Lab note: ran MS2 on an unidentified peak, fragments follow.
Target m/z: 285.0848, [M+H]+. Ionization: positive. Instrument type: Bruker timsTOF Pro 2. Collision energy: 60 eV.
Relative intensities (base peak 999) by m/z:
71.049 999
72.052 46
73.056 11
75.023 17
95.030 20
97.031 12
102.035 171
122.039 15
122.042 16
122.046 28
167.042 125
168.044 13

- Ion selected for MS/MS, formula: C13H12F3N2O2+
- What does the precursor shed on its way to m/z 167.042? C5H7FO2
- Molecular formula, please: C13H11F3N2O2
- Resolved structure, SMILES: FC(F)(F)c1ccccc1-c1noc(C2CCCO2)n1
- Which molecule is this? 5-(oxolan-2-yl)-3-[2-(trifluoromethyl)phenyl]-1,2,4-oxadiazole
